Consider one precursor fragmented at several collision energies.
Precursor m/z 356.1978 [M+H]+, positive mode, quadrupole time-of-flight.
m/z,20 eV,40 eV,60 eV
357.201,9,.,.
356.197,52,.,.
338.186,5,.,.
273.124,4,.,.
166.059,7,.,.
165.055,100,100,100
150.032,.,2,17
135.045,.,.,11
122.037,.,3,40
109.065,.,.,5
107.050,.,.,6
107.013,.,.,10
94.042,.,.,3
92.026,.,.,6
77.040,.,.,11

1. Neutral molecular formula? C20H25N3O3
2. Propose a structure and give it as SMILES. COc1ccc(C(=O)N2CCC(NCc3ccccn3)CC2)c(OC)c1
3. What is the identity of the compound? 1-(2,4-dimethoxybenzoyl)-N-[(pyridin-2-yl)methyl]piperidin-4-amine
